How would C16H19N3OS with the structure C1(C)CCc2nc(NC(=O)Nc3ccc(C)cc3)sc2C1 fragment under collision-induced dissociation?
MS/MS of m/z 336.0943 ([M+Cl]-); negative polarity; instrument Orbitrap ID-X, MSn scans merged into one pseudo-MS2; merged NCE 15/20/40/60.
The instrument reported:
57.9755=9
106.0662=8
133.0771=3
140.0538=12
167.0647=100
300.1180=68
